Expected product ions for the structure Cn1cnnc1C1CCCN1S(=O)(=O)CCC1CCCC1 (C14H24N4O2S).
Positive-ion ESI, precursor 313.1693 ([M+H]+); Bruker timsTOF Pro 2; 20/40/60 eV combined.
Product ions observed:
m/z 70.0661 I 136 "C4H8N+" / m/z 84.0564 I 204 "C3H6N3+" / m/z 97.1019 I 59 "C7H13+" / m/z 136.0878 I 29 "C7H10N3+" / m/z 230.1221 I 720 "C11H20NO2S+" / m/z 244.1131 I 28 / m/z 313.1703 I 999 "C14H25N4O2S+"
CCS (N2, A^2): 176.3
